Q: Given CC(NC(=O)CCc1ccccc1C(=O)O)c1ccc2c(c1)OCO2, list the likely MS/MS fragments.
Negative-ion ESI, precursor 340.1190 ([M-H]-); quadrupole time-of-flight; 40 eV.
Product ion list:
91.019 54 C6H3O-
93.035 30 C6H5O-
103.055 24 C8H7-
117.035 24 C8H5O-
119.050 33 C8H7O-
120.045 7 C7H6NO-
121.030 100 C7H5O2-
131.050 50 C9H7O-
134.062 31 C8H8NO-
135.044 8 C8H7O2-
148.040 12 C8H6NO2-
148.077 69 C9H10NO-
160.041 10 C9H6NO2-
162.056 7 C9H8NO2-
174.092 29 C11H12NO-
175.026 14 C9H5NO3-
190.050 9 C10H8NO3-
252.103 21 C16H14NO2-
280.097 45 C17H14NO3-
296.129 85 C18H18NO3-
